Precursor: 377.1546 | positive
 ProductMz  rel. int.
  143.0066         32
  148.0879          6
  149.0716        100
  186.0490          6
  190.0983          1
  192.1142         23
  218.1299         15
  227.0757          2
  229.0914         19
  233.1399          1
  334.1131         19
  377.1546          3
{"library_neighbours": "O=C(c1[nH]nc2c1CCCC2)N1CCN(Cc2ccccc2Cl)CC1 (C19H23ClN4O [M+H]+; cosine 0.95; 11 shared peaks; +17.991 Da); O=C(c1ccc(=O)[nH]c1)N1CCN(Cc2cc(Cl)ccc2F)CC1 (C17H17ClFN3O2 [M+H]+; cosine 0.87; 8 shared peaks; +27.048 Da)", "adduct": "[M+H]+", "candidate_formulas": "C18H29ClO4S (-0.5 ppm), C19H22ClFN4O (+1.9 ppm), C25H19F3 (+9.1 ppm); 109 CHNOPSFCl formulas within 10 ppm", "formula": "C19H22ClFN4O", "fragments": "229.0914 C11H15ClFN2+, 149.0716 C8H9N2O+, 143.0066 C7H5ClF+", "smiles": "O=C(c1[nH]nc2c1CCCC2)N1CCN(Cc2c(F)cccc2Cl)CC1", "name": "3-{4-[(2-chloro-6-fluorophenyl)methyl]piperazine-1-carbonyl}-4,5,6,7-tetrahydro-2H-indazole", "instrument": "Bruker timsTOF Pro 2", "collision_energy": "40 eV", "ccs": "192.3"}
